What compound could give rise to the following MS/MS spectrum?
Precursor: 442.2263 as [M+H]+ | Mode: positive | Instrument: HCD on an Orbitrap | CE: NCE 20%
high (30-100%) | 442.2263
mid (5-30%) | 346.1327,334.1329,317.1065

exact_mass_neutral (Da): 441.2198
Label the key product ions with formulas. 346.1327 C16H20N5O2S+, 334.1329 C15H20N5O2S+, 317.1065 C15H17N4O2S+
Assign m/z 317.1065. C15H17N4O2S+
MolecularFormula: C23H31N5O2S
Structure, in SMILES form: CN1CCN(C(=O)c2cc(-c3cccs3)n(CC(=O)NCCC3=CCCCC3)n2)CC1
